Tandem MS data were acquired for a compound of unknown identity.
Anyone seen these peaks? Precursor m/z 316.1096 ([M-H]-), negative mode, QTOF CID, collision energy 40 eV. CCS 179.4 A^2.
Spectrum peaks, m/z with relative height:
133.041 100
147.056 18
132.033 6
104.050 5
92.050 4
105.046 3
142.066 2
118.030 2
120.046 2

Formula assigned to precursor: C19H14N3O2-. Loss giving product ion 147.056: C11H7NO. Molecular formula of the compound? C19H15N3O2. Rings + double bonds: 14. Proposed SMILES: Cc1ccn(CC(=O)Nc2cccc3ccccc23)c(=O)c1C#N.
